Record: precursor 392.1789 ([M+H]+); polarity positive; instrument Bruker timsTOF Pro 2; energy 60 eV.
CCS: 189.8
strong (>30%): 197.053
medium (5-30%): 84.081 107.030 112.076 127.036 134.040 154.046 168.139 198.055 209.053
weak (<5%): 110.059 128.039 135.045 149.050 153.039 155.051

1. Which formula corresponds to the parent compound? C20H23F2N3O3
2. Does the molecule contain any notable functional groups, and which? amide; benzene ring; piperidine; aryl fluoride
3. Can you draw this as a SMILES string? CC(C)(C)C(=O)N1CCCC(C(=O)Nc2nc(-c3c(F)cccc3F)co2)C1
